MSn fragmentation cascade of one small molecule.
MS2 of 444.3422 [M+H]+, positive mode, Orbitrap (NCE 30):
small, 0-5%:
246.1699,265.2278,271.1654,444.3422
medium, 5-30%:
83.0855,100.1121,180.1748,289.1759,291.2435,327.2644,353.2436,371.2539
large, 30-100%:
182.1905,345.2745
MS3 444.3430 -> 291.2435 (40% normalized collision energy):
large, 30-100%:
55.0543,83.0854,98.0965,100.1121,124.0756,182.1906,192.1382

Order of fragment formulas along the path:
C23H46N3O5+ -(C5H15NO4)-> C18H31N2O+
- Determine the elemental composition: C23H45N3O5
- Putative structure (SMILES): CC(C)(C)NC(=O)N(CCCCCCN1CC(O)C(O)C(O)C1CO)C1CCCCC1
